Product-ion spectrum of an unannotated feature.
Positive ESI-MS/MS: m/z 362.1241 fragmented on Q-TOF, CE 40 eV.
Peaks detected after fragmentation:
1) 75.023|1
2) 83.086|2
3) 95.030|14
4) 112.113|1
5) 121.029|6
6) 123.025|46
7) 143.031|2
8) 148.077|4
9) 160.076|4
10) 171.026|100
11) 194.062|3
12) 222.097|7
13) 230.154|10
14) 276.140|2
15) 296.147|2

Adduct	[M+H]+
Formula	C16H21F2NO4S
Smiles	CCC1(CC)CN(C(=O)c2ccccc2OC(F)F)CCS1(=O)=O
